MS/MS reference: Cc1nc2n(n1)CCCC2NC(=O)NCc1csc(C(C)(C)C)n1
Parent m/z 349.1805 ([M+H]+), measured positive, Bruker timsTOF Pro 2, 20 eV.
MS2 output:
m/z 136.0873, I 14, label C7H10N3+
m/z 153.1140, I 40, label C7H13N4+
m/z 154.0688, I 10, label C8H12NS+
m/z 171.0954, I 58, label C8H15N2S+
m/z 179.0935, I 100, label C8H11N4O+
m/z 197.0747, I 2, label C9H13N2OS+
m/z 349.1816, I 30, label C16H25N6OS+
